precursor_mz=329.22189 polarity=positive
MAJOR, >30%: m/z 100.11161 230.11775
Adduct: [M+H]+
Neutral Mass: 328.2151
Candidate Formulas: C10H26F2N8O2 (-0.2 ppm), C15H29ClN6 (+1.2 ppm), C20H28N2O2 (-1.4 ppm), C15H31F3N2S (-4.2 ppm), C17H29FN2O3 (-4.9 ppm); 11 CHNOPSFCl formulas within 5 ppm
Formula: C20H28N2O2
Fragments: 230.11775 C14H16NO2+; 100.11161 C6H14N+
Groups: amide, benzene ring, piperidine
Smiles: CC1CCN(C(=O)c2ccccc2NC(=O)C2CCCCC2)CC1
Instrument: Orbitrap ID-X
Collision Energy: NCE 15%
